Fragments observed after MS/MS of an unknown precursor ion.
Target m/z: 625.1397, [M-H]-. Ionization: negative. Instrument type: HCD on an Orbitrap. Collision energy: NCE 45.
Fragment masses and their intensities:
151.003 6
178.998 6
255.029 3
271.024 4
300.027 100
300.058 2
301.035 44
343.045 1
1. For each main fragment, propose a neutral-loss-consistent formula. 301.035 C15H9O7-, 300.027 C15H8O7-, 151.003 C7H3O4-
2. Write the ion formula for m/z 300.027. C15H8O7-
3. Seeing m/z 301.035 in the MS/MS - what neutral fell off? C12H20O10
4. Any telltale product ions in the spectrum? 151.003 = flavonoid A-ring RDA ion (1,3A-)
5. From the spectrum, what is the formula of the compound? C27H30O17
6. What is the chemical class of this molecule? Phenylpropanoids and polyketides > Flavonoids
7. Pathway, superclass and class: Shikimates and Phenylpropanoids / Flavonoids / Flavonols
8. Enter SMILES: O=c1c(OC2OC(COC3OC(CO)C(O)C(O)C3O)C(O)C(O)C2O)c(-c2ccc(O)c(O)c2)oc2cc(O)cc(O)c12
9. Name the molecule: Quercetin 3-gentiobioside
